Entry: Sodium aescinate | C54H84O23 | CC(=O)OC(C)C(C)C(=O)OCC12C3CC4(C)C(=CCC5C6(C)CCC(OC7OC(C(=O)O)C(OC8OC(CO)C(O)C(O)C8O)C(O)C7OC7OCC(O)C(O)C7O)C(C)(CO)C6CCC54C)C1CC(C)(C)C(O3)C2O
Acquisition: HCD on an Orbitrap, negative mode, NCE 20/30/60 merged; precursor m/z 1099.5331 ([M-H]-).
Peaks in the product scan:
m/z (Th),height,ion
59.013,0.57,C2H3O2-
71.013,0.66,C3H3O2-
85.029,0.89,C4H5O2-
89.024,1.00,C3H5O3-
95.013,0.31,C5H3O2-
99.044,0.28,C5H7O2-
101.024,0.67,C4H5O3-
113.024,0.73,C5H5O3-
119.034,0.49,C4H7O4-
139.003,0.61,
179.055,0.19,C6H11O6-
